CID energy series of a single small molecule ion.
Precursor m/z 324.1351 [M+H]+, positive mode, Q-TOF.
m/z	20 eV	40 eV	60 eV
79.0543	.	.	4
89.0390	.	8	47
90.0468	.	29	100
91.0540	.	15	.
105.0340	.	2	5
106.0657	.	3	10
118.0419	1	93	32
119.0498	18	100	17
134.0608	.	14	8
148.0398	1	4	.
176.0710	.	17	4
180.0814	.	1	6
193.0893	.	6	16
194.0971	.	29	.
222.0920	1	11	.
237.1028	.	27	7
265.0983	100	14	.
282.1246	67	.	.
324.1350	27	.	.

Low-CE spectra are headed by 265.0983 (C16H13N2O2+); high-CE spectra are headed by 90.0468 (C7H6+).
Formula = C18H17N3O3
Smiles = CC(=O)NCc1ccc(C(=O)Nc2ccc3c(c2)C(=O)NC3)cc1
Name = 4-(acetamidomethyl)-N-(3-oxo-2,3-dihydro-1H-isoindol-5-yl)benzamide
